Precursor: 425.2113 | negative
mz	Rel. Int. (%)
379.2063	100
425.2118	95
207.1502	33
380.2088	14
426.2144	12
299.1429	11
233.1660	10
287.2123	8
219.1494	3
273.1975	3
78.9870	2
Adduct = [M+HCOO]-
Neutral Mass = 380.2134
Candidate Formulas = C20H32N2O3S (-0.7 ppm), C17H33FN2O4S (-3.7 ppm), C14H30FN6O3P (+7.9 ppm); 53 CHNOPSFCl formulas within 10 ppm
Formula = C20H32N2O3S
Rdbe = 6
Groups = amide, sulfone, tertiary amine
Smiles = O=C(CN1CCS(=O)(=O)CC1C1CCC1)NC1C2CC3CC(C2)CC1C3
Instrument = Bruker timsTOF Pro 2
Collision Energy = 20/40/60 eV combined
Ccs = 203.9
